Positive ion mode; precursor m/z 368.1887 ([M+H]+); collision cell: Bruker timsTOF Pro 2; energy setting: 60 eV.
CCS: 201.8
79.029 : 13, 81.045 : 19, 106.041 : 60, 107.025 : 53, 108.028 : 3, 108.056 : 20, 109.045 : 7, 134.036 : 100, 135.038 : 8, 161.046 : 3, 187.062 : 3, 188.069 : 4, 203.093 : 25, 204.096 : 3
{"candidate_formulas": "C20H22FN5O (+1.6 ppm), C17H28F3NO2S (+5.8 ppm), C9H24F3N7O5 (+6.3 ppm); 47 CHNOPSFCl formulas within 10 ppm", "formula": "C20H22FN5O", "precursor_ion": "C20H23FN5O+", "fragments": "203.093 C10H11N4O+; 81.045 C4H5N2+; 79.029 C4H3N2+", "diagnostic_ions": "109.045 = fluorobenzyl", "smiles": "c1cc(F)cc(C2CC(NC(=O)Nc3ccc4nnc(C(C)C)n4c3)C2)c1"}
